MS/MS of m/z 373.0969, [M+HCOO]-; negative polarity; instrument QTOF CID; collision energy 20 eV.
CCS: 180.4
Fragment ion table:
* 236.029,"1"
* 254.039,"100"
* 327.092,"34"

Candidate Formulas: C15H18ClFN2O3 (-0.9 ppm), C24H12N2 (-4.1 ppm), C11H14ClFN8O (+7.3 ppm); 71 CHNOPSFCl formulas within 10 ppm
Formula: C15H18ClFN2O3
Precursor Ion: C16H19ClFN2O5-
Rdbe: 7
Smiles: CNC(=O)CC1(O)CCCN(C(=O)c2ccc(Cl)c(F)c2)C1
